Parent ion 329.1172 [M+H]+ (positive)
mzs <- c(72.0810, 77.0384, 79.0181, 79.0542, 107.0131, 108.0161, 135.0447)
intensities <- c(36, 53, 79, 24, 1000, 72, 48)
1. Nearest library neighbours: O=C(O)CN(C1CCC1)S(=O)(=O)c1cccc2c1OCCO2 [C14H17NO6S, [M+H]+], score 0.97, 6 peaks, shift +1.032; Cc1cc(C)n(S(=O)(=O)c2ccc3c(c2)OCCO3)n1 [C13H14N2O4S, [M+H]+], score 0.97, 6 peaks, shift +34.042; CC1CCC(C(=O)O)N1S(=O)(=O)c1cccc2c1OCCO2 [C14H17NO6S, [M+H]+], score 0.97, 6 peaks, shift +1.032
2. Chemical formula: C14H20N2O5S
3. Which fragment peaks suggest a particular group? 77.0384 = phenyl; 72.0810 = valine immonium
4. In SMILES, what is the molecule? CNC(=O)C(NS(=O)(=O)c1cccc2c1OCCO2)C(C)C
5. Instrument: Bruker timsTOF Pro 2
6. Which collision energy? 60 eV
7. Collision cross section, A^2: 170.2
